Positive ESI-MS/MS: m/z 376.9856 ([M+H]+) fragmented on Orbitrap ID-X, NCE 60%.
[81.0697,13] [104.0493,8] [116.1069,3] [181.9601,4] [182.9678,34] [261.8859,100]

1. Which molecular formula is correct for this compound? C13H18Br2N2O
2. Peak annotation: 261.8859 C7H6Br2N+, 182.9678 C7H6BrN+, 181.9601 C7H5BrN+, 116.1069 C6H14NO+, 81.0697 C6H9+
3. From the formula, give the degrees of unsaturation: 5
4. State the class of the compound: Phenylmethylamines
5. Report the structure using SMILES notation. c1(Br)cc(Br)cc(CNC2CCC(O)CC2)c1N
6. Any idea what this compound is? trans-4-[(2-amino-3,5-dibromophenyl)methylamino]cyclohexan-1-ol
